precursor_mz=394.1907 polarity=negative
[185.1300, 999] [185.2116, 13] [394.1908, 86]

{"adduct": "[M-H]-", "formula": "C20H30ClN3O3", "precursor_ion": "C20H29ClN3O3-", "fragments": "185.1300 C9H17N2O2-", "smiles": "CC(C)C(NC(=O)N1CCCC(N(C)CC(=O)O)CC1)c1ccccc1Cl", "name": "2-[(1-{[1-(2-chlorophenyl)-2-methylpropyl]carbamoyl}azepan-4-yl)(methyl)amino]acetic acid", "instrument": "Bruker timsTOF Pro 2", "collision_energy": "stepped 20/40/60 eV", "ccs": "191.9"}
